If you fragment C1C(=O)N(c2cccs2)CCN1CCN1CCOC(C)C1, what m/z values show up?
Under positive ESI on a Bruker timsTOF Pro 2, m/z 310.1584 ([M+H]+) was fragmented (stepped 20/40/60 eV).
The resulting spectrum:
m/z=70.066, I=5 [C4H8N+] | m/z=84.081, I=4 [C5H10N+] | m/z=128.107, I=100 [C7H14NO+] | m/z=138.037, I=4 [C7H8NS+] | m/z=181.080, I=9 [C9H13N2S+] |
m/z=209.074, I=37 [C10H13N2OS+] | m/z=282.164, I=4 [C14H24N3OS+] | m/z=310.159, I=37 [C15H24N3O2S+]
Collision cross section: 166.3
